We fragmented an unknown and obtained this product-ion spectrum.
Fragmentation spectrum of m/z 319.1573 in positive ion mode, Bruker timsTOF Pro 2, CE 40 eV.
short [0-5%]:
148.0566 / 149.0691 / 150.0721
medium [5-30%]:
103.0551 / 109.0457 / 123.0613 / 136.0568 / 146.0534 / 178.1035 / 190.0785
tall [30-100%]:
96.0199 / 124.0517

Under [M+H]+, neutral M equals 319.1573 - 1.0073 = 318.1500 Da.
Tolerance 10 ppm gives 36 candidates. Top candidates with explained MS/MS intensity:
C13H20F2N4O3 -1.0 ppm, 93%
C16H19FN4O2 +2.6 ppm, 98%
C9H16F2N10O +7.4 ppm, 98%
No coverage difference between C16H19FN4O2 and C9H16F2N10O was observed; formula = C16H19FN4O2 (+2.6 ppm, RDBE 9).
Assign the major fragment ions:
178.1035 C11H13FN+, loss of C5H7N3O2
150.0721 C9H9FN+, loss of C7H11N3O2
148.0566 C9H7FN+, loss of C7H13N3O2
146.0534 C10H7F+, loss of C6H13N4O2
136.0568 C8H7FN+, loss of C8H13N3O2
123.0613 C8H8F+, loss of C8H12N4O2
109.0457 C7H6F+, loss of C9H14N4O2; fluorobenzyl
Annotated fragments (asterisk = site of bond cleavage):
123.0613 *CC(*)c1ccc(F)cc1
109.0457 *C(*)c1ccc(F)cc1
The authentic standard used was 4-(2-ethyl-2H-1,2,3-triazole-4-carbonyl)-2-(4-fluorophenyl)-6-methylmorpholine, C16H19FN4O2, SMILES CCn1ncc(C(=O)N2CC(C)OC(c3ccc(F)cc3)C2)n1.
